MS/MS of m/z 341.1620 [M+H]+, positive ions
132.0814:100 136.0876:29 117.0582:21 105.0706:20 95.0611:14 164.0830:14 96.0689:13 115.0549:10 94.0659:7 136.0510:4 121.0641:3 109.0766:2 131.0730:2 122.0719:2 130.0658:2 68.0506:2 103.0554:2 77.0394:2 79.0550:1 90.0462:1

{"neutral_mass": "340.1535", "formula": "C18H20N4O3", "smiles": "Cn1nc(C2CC2)nc1CC(=O)N1CCc2ccccc2C1C(=O)O", "instrument": "Bruker timsTOF Pro 2", "collision_energy": "60 eV", "ccs": "182.8"}
